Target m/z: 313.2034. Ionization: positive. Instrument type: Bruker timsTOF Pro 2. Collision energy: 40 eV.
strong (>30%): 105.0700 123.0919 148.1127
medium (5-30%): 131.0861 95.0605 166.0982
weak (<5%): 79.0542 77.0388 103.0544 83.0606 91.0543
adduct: [M+H]+
formula: C18H24N4O
groups: urea; benzene ring; pyrazole
smiles: Cc1cc(CC(C)NC(=O)N2CCCc3ccccc3C2)n[nH]1
